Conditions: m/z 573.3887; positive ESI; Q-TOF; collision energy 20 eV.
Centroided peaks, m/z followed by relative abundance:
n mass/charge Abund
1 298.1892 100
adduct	[2M+Na]+
formula	C16H25N3O
fragments	298.1892 C16H25N3NaO+
rdbe	6
